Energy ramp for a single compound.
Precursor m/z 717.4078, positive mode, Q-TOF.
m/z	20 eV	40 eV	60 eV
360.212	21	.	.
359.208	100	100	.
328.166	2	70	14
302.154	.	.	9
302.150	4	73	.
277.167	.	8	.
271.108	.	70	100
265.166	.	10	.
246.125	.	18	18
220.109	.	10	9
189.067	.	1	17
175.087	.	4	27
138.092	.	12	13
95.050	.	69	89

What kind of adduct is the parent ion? [2M+H]+. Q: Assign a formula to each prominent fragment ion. 359.208 C19H27N4O3+; 328.166 C18H22N3O3+; 302.150 C16H20N3O3+; 246.125 C13H16N3O2+; 189.067 C10H9N2O2+; 175.087 C10H11N2O+; 138.092 C8H12NO+; 95.050 C6H7O+. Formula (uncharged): C19H26N4O3. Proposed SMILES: CCN(Cc1occc1C)C(=O)C1CCC(=O)N(C)C1c1ccnn1C.
